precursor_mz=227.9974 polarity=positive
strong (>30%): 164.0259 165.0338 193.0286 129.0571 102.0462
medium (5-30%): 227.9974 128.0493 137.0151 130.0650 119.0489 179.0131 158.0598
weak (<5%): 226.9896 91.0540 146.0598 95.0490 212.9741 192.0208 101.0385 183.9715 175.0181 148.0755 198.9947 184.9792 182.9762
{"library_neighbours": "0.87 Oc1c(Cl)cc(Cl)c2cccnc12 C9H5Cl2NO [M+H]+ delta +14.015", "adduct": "[M+H]+", "candidate_formulas": "C5H6FNO6S (+0.6 ppm), C8H3ClFN3O2 (+1.5 ppm), C10H7Cl2NO (-1.5 ppm); 6 CHNOPSFCl formulas within 5 ppm", "formula": "C10H7Cl2NO", "fragments": "193.0286 C10H8ClNO+, 179.0131 C9H6ClNO+, 165.0338 C9H8ClN+, 164.0259 C9H7ClN+, 158.0598 C10H8NO+, 130.0650 C9H8N+, 129.0571 C9H7N+, 128.0493 C9H6N+", "neutral_losses": "Cl (a chlorine radical) to 193.0286", "rdbe": "7", "class": "Quinolines and derivatives / Haloquinolines", "groups": "phenol; benzene ring; pyridine; aryl chloride", "smiles": "Cc1ccc2c(Cl)cc(Cl)c(O)c2n1", "name": "Chlorquinaldol", "instrument": "Orbitrap ID-X", "collision_energy": "60% (normalized)"}
